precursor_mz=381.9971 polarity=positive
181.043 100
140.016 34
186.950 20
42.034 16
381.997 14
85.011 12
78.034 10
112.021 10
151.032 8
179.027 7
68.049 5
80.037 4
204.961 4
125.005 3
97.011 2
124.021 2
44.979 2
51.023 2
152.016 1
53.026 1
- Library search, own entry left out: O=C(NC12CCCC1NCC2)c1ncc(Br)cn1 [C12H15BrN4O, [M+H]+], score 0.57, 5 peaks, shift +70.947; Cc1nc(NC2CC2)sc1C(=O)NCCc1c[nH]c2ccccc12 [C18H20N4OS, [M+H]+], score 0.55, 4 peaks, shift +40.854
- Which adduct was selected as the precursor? [M+H]+
- Formula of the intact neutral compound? C13H12BrN5O2S
- Class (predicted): Organoheterocyclic compounds > Thienopyrimidines
- Can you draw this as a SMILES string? Cc1cc2c(=O)n(NC(=O)c3nn(C)cc3Br)c(C)nc2s1
- MS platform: Orbitrap ID-X, MSn scans merged into one pseudo-MS2
- CE: merged NCE 20/30/40/60
